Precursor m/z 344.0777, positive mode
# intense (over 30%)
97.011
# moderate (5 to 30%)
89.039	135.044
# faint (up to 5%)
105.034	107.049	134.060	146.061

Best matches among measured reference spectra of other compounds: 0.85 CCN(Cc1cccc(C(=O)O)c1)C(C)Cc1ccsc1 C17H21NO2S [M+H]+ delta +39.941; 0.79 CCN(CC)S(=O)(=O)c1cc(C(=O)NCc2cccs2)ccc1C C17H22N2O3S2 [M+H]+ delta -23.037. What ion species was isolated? [M+H]+. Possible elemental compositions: C18H17NO2S2 (+1.0 ppm), C10H13N7O5S (+1.6 ppm), C17H14ClN3O3 (-5.7 ppm), C7H14ClF4N5O4 (+9.8 ppm); 91 CHNOPSFCl formulas within 10 ppm. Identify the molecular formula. C18H17NO2S2. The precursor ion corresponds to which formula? C18H18NO2S2+. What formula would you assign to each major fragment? 135.044 C8H7O2+, 97.011 C5H5S+, 89.039 C7H5+. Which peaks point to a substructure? 105.034 = benzoyl. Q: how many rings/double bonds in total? 11. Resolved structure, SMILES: O=C(c1cccc(CO)c1)N(Cc1cccs1)Cc1cccs1. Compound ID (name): 3-(hydroxymethyl)-N,N-bis[(thiophen-2-yl)methyl]benzamide. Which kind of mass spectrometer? Bruker timsTOF Pro 2. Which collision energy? 40 eV. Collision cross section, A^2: 260.5.
